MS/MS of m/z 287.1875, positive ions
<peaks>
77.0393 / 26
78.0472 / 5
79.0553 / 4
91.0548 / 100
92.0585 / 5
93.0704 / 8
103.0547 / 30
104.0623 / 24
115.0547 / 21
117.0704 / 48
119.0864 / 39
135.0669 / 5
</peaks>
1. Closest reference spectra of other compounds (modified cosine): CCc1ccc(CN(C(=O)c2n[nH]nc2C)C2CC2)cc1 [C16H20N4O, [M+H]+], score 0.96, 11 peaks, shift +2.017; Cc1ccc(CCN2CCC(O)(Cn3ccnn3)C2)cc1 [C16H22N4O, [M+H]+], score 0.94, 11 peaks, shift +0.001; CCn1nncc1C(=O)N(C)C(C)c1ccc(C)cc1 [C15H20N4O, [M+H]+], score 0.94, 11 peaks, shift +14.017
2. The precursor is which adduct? [M+H]+
3. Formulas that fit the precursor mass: C13H23FN4O2 (-1.0 ppm), C16H22N4O (+3.0 ppm), C16H30S2 (+4.6 ppm); 11 CHNOPSFCl formulas within 10 ppm
4. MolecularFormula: C16H22N4O
5. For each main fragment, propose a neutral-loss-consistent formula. 119.0864 C9H11+, 117.0704 C9H9+, 115.0547 C9H7+, 104.0623 C8H8+, 103.0547 C8H7+, 93.0704 C7H9+, 91.0548 C7H7+, 77.0393 C6H5+
6. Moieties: methoxy, tertiary amine, benzene ring, pyrrolidine
7. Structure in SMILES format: CCc1ccccc1CN1CC(OC)CC1c1ncn[nH]1
8. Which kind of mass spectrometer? Bruker timsTOF Pro 2
9. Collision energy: 60 eV
10. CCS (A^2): 164.6
